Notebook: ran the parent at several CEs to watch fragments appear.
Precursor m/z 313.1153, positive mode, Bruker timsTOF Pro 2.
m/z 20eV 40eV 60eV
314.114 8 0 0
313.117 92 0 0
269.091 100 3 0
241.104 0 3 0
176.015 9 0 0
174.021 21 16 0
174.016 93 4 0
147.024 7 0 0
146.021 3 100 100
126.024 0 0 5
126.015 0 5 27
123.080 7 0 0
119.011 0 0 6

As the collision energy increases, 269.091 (C13H12F3N2O+) gives way to 146.021 (C6H3F3N+) as the dominant ion.
Question: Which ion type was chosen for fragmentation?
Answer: [M+H-H2O]+
Question: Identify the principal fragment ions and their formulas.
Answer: 269.091 C13H12F3N2O+, 174.016 C7H3F3NO+, 146.021 C6H3F3N+, 126.015 C6H2F2N+
Question: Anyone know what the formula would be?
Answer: C15H17F3N2O3
Question: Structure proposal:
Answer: c1(C(=O)N2CCCC(CCC(=O)O)C2)ncccc1C(F)(F)F
Question: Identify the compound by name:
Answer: 3-{1-[3-(trifluoromethyl)pyridine-2-carbonyl]piperidin-3-yl}propanoic acid
